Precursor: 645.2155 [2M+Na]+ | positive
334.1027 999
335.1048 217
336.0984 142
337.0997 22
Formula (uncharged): C14H21N3OS2
Exercise: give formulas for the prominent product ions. 334.1027 C14H21N3NaOS2+
Instrument: Bruker timsTOF Pro 2
Energy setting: 20 eV
Collision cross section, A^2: 245.9
